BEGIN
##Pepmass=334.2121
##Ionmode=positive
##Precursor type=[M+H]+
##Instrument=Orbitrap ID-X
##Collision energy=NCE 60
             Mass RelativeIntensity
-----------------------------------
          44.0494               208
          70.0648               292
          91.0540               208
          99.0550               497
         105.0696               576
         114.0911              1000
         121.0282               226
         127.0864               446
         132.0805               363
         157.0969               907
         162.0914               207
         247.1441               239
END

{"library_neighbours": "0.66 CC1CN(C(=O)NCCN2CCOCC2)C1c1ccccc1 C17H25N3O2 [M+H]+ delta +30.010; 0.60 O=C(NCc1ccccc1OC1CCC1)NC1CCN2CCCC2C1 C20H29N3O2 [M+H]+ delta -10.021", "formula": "C18H27N3O3", "fragments": "157.0969 C7H13N2O2+, 114.0911 C6H12NO+, 105.0696 C8H9+", "diagnostic_ions": "91.0540 = benzyl/tropylium", "rdbe": "7", "smiles": "O=C(NCCN1CCOCC1)N1CCCOC(c2ccccc2)C1"}
